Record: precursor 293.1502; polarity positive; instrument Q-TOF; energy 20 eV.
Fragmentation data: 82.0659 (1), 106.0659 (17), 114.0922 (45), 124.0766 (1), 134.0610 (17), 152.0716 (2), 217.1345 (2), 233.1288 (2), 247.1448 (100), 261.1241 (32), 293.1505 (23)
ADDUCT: [M+H]+
FORMULA: C15H20N2O4
FRAGMENTS: 261.1241 C14H17N2O3+, 247.1448 C14H19N2O2+, 114.0922 C6H12NO+
RDBE: 7
SMILES: CCc1cccnc1C(=O)N1CCCC1(COC)C(=O)O
